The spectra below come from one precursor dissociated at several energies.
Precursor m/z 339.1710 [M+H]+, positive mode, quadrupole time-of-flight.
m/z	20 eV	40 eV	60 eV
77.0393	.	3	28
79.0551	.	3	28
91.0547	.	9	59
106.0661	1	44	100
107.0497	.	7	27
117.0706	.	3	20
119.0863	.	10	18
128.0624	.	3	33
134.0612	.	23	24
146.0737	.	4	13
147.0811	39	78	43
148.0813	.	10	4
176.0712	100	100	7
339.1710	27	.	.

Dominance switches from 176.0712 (C10H10NO2+) to 106.0661 (C7H8N+) across the collision energy range.
Formula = C20H22N2O3
Smiles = C(C)(=O)NCc1cccc(C(=O)NCCc2ccc3c(c2)CCO3)c1
